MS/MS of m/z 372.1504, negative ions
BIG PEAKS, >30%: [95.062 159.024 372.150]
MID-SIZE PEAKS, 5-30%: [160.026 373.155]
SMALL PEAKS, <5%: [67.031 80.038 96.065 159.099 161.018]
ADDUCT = [M-H]-
FORMULA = C18H23N5O2S
RDBE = 10
SMILES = CCn1cc(S(=O)(=O)Nc2ccc3[nH]c(C4CCCCC4)nc3c2)cn1
INSTRUMENT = Bruker timsTOF Pro 2
COLLISION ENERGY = stepped 20/40/60 eV
CCS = 186.3
